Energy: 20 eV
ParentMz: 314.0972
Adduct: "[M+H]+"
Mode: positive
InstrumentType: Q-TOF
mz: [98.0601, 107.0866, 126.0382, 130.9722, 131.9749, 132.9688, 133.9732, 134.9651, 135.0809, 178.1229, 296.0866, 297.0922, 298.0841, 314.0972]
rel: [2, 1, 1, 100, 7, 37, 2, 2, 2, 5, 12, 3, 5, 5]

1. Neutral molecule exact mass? 313.0903
2. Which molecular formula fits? C15H20ClNO2S
3. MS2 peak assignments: 296.0866 C15H19ClNOS+, 178.1229 C11H16NO+, 130.9722 C5H4ClS+
4. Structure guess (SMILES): CN(Cc1ccc(Cl)s1)C(=O)CC1CC(O)C12CCC2
5. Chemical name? N-[(5-chlorothiophen-2-yl)methyl]-2-{3-hydroxyspiro[3.3]heptan-1-yl}-N-methylacetamide
